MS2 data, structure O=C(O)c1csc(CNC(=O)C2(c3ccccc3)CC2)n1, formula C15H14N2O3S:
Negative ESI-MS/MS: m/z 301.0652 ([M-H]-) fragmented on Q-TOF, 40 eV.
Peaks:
Abundant (over 30%): 70.983 71.992 111.002 112.009 160.024 188.017 188.053 215.042 216.049
Less abundant (5 to 30%): 97.993 97.996 110.009 113.017 113.022 117.035 140.006 142.068 184.078 186.043 189.051
